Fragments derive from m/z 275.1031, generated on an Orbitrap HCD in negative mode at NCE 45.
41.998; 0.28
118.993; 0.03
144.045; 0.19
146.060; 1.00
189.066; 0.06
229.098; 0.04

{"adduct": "[M-H]-", "neutral_mass": "276.1110", "candidate_formulas": "C9H17ClN6O2 (+0.8 ppm), C14H16N2O4 (-2.3 ppm), C6H18ClFN6O3 (-3.3 ppm), C14H19ClF2O (+4.1 ppm), C13H19F2O2P (+4.7 ppm); 12 CHNOPSFCl formulas within 5 ppm", "formula": "C14H16N2O4", "smiles": "O=C(O)CCCNC(=O)c1ccc2c(c1)CCC(=O)N2"}
